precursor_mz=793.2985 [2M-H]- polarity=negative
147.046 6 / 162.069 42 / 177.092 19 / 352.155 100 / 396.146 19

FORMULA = C22H23NO6
FRAGMENTS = 396.146 C22H22NO6-; 352.155 C21H22NO4-; 177.092 C11H13O2-; 162.069 C10H10O2-; 147.046 C9H7O2-
SMILES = COc1cc2c(cc1OC)C(CC(=O)O)N(C(=O)c1ccc3c(c1)CCO3)CC2
INSTRUMENT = Bruker timsTOF Pro 2
COLLISION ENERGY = 60 eV
CCS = 268.1
